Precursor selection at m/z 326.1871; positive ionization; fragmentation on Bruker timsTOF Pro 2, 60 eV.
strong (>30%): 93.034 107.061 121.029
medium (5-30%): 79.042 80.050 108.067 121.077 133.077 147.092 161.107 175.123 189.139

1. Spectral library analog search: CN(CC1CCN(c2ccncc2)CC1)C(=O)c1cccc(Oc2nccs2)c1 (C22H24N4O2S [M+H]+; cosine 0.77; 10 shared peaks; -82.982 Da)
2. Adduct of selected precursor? [M+H]+
3. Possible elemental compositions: C19H23N3O2 (+2.4 ppm), C17H28NO3P (-2.6 ppm), C12H20FN9O (+7.2 ppm), C14H21F2N7 (-8.7 ppm); 28 CHNOPSFCl formulas within 10 ppm
4. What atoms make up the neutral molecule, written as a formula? C19H23N3O2
5. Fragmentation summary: 133.077 C8H9N2+; 121.029 C7H5O2+; 107.061 C6H7N2+; 93.034 C6H5O+; 79.042 C5H5N+
6. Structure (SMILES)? O=C(NCCC1CCN(c2ccncc2)CC1)c1cccc(O)c1
7. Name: 3-hydroxy-N-{2-[1-(pyridin-4-yl)piperidin-4-yl]ethyl}benzamide
